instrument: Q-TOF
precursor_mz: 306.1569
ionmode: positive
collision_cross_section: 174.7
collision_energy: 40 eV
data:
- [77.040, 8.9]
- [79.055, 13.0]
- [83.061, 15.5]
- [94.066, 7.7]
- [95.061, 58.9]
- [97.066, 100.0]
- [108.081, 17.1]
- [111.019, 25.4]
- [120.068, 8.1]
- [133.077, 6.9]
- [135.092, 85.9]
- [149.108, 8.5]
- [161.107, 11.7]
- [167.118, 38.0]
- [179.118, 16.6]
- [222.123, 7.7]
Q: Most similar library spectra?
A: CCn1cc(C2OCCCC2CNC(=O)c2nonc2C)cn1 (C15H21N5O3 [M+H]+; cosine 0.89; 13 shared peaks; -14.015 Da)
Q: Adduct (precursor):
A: [M+H]+
Q: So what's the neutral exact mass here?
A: 305.1488
Q: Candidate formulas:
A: C12H24N3O4P (-2.7 ppm), C14H19N5O3 (+2.7 ppm), C14H27NO2S2 (+4.3 ppm), C9H19F4N5O2 (+7.0 ppm), C9H17F2N9O (-9.1 ppm); 19 CHNOPSFCl formulas within 10 ppm
Q: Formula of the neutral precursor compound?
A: C14H19N5O3
Q: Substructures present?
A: amide, pyrazole
Q: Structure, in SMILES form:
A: Cc1nonc1C(=O)NCC1CCCOC1c1cnn(C)c1
